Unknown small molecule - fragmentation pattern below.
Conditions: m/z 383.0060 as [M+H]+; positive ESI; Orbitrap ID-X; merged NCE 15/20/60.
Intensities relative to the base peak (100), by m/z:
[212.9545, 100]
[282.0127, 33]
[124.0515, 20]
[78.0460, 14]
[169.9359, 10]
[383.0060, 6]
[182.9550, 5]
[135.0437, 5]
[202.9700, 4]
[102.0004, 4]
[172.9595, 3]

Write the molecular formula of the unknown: C15H15BrN2O3S. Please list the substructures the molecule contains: amide; methoxy; benzene ring; pyrrolidine; thiazole; aryl bromide. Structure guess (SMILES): O(C)c1ccc(Br)c(C(=O)N2CCC(Oc3nccs3)C2)c1.
